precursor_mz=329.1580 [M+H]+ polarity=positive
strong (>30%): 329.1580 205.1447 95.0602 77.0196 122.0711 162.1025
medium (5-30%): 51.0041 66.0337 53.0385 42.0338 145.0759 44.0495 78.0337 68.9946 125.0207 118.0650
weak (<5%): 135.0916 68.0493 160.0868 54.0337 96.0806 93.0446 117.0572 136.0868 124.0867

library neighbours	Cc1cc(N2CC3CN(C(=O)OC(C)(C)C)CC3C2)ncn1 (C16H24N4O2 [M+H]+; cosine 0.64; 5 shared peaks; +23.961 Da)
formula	C15H19F3N4O
smiles	Cc1cc(N2CC3CN(C(=O)CCC(F)(F)F)CC3C2)ncn1
instrument	Orbitrap ID-X, MSn scans merged into one pseudo-MS2
collision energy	merged NCE 20/40/60
